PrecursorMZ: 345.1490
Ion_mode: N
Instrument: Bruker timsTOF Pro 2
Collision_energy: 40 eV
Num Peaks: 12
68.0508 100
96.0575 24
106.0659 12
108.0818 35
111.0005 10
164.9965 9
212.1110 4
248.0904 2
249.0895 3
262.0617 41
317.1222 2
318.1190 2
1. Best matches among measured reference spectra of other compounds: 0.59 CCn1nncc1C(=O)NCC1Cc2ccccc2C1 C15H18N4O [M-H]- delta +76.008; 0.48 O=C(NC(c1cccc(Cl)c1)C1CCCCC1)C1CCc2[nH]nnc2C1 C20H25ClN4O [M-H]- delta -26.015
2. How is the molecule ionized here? [M-H]-
3. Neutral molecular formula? C18H23ClN4O
4. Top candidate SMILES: CCn1nncc1C(=O)NC(c1cccc(Cl)c1)C1CCCCC1
